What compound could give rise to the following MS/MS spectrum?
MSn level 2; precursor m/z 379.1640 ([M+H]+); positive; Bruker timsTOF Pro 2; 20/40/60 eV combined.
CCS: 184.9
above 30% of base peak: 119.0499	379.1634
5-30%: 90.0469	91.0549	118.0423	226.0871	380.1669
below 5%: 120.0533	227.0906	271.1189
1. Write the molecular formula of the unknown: C20H21F3N2O2
2. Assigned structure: Cc1ccc(OCc2cccc(C(=O)N3CCC(C(F)(F)F)CC3)c2)cn1
